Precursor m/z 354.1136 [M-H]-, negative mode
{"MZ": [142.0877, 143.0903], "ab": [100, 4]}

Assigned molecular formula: C15H21N3O5S
What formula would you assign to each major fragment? 142.0877 C7H12NO2-
What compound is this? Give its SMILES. CC1CCN(C(=O)NCc2ncccc2S(C)(=O)=O)CC1C(=O)O
Instrument: Bruker timsTOF Pro 2
CE: 60 eV
Collision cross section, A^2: 175.4
